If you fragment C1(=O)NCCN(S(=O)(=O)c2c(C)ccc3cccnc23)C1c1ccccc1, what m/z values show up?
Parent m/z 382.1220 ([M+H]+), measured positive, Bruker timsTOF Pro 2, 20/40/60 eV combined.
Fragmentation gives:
strong (>30%): 190.0325 208.0432 188.0169 147.0921
medium (5-30%): 175.0870 176.0947 160.0220 162.0377 142.0656 130.0656 146.0604
weak (<5%): 104.0501 118.0657 132.0815 119.0729 129.0578
Collision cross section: 178.9
